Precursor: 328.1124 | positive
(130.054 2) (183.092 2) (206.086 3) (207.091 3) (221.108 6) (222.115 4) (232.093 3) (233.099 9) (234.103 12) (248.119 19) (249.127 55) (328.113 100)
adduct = [M+H]+
candidate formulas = C8H17F4N3O6 (-0.7 ppm), C17H17N3O2S (+3.0 ppm), C14H21N3O2S2 (-7.3 ppm), C10H19F5NO3P (+8.7 ppm); 58 CHNOPSFCl formulas within 10 ppm
formula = C17H17N3O2S
rdbe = 11
smiles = Cc1cc(C)cc(Nc2ncnc3ccc(S(C)(=O)=O)cc23)c1
name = N-(3,5-dimethylphenyl)-6-methanesulfonylquinazolin-4-amine
instrument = Bruker timsTOF Pro 2
collision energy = 20/40/60 eV combined
ccs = 173.5
